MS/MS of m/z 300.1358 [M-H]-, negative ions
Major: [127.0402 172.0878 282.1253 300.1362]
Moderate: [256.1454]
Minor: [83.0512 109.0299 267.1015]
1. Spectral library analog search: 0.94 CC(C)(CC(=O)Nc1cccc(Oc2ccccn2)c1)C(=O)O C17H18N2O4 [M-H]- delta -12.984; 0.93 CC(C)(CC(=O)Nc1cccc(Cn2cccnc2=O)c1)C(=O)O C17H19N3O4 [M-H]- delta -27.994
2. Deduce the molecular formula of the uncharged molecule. C16H19N3O3
3. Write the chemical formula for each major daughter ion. 282.1253 C16H16N3O2-; 172.0878 C10H10N3-; 127.0402 C6H7O3-
4. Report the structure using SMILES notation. CC(C)(CC(=O)Nc1cccc(Cn2cccn2)c1)C(=O)O
5. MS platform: Bruker timsTOF Pro 2
6. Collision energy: 20 eV
7. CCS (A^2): 178.6
